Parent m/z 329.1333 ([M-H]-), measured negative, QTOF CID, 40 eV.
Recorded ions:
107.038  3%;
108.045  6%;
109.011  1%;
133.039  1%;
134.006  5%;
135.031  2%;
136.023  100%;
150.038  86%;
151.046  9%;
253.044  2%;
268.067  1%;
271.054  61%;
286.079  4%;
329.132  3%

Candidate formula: C18H22N2O2S. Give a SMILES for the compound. Cc1ccc(C(=O)NC(C)c2ccc(SC(C)C)cc2)c(=O)[nH]1.
